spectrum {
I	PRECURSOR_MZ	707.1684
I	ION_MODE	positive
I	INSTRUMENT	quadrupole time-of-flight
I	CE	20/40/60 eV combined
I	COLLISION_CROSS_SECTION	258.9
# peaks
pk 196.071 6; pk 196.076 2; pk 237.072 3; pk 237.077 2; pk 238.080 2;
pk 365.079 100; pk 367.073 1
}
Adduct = [2M+Na]+
Formula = C17H15ClN4O2
Smiles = Cn1cnnc1-c1cccc(NC(=O)COc2ccccc2Cl)c1
Name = 2-(2-chlorophenoxy)-N-[3-(4-methyl-4H-1,2,4-triazol-3-yl)phenyl]acetamide
